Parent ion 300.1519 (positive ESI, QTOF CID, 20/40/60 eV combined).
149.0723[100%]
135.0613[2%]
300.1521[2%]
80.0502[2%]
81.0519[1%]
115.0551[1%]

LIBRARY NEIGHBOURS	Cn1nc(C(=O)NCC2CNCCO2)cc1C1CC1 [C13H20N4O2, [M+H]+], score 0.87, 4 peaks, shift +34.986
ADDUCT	[M+H]+
NEUTRAL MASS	299.1434
FORMULA	C17H18FN3O
SMILES	Cn1nc(C(=O)NC2CC2c2cccc(F)c2)cc1C1CC1
